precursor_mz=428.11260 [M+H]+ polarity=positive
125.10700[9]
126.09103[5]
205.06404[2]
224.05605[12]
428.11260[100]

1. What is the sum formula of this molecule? C18H25N3O3S3
2. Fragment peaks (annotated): 224.05605 C11H14NS2+; 126.09103 C7H12NO+; 125.10700 C7H13N2+
3. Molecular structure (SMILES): CC(C)(C)c1csc(-c2csc(S(=O)(=O)NCCCN3CCCC3=O)c2)n1
4. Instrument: Orbitrap ID-X
5. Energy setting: NCE 20%
